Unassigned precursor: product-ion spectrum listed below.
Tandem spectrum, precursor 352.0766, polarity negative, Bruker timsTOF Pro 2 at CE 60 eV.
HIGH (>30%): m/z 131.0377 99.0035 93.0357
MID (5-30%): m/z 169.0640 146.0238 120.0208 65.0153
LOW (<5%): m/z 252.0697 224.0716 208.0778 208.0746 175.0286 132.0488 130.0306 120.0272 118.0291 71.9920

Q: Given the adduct [M-H]-, what is the neutral mass? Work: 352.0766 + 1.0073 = 353.0839 Da.
Of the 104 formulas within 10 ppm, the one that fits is C18H15N3O3S (+1.3 ppm, RDBE 13).
Fragment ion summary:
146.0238 C8H4NO2-, loss of C10H10N2OS
131.0377 C8H5NO-, loss of C10H9N2O2S
99.0035 C3H3N2S-, loss of C15H11NO3
93.0357 C6H5O-, loss of C12H9N3O2S
These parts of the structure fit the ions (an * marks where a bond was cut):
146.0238 *CNC(=O)c1ccc(O*)cc1
131.0377 *CNC(=O)c1ccc(*)cc1
99.0035 *Nc1nccs1
93.0357 *Oc1ccccc1
Final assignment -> 2-[(4-phenoxyphenyl)formamido]-N-(1,3-thiazol-2-yl)acetamide, C18H15N3O3S, O=C(CNC(=O)c1ccc(Oc2ccccc2)cc1)Nc1nccs1
